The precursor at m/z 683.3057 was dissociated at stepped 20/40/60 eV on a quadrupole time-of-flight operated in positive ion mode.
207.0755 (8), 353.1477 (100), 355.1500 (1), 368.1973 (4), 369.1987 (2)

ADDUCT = [2M+Na]+
NEUTRAL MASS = 330.1580
FORMULA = C18H22N2O4
FRAGMENTS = 353.1477 C18H22N2NaO4+
SMILES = CCC(NC(=O)c1ccc2c(c1)C(=O)N(C)C2=O)C1CCOCC1
